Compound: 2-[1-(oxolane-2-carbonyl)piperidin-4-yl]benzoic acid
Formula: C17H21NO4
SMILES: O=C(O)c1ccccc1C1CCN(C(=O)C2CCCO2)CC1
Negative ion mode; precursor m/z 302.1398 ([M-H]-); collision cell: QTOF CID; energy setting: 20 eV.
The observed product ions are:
strong (>30%): 258.149 302.139
medium (5-30%): 114.055 228.139 230.118
weak (<5%): 97.028 140.071 202.123
